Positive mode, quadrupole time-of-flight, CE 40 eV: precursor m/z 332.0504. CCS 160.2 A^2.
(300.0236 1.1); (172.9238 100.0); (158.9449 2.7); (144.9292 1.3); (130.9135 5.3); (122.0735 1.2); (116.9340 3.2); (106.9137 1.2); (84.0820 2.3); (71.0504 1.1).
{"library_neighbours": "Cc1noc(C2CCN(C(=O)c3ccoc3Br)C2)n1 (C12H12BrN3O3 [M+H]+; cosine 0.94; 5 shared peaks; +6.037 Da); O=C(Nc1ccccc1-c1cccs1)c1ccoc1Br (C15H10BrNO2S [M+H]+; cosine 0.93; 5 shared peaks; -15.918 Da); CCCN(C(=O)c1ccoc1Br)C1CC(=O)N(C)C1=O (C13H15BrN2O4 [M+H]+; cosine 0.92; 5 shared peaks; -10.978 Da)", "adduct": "[M+H]+", "formula": "C13H18BrNO4", "fragments": "172.9238 C5H2BrO2+; 116.9340 C3H2Br+", "smiles": "COCC1CN(C(=O)c2ccoc2Br)CC(C)(C)O1"}
